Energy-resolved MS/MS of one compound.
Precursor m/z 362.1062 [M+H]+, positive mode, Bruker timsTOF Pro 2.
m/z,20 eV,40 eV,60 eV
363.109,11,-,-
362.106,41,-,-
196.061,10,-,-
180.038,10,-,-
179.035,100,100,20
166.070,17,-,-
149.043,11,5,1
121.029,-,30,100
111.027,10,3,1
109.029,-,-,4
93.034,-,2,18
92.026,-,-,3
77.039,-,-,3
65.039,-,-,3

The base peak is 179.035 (C9H7O4+) when the collision energy is low and 121.029 (C7H5O2+) when it is high.
1. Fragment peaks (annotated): 179.035 C9H7O4+; 166.070 C9H12NS+; 149.043 C9H9S+; 121.029 C7H5O2+; 93.034 C6H5O+
2. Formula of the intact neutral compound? C18H19NO5S
3. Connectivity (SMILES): CC1(CNC(=O)c2ccc(OCC(=O)O)cc2)OCCc2sccc21
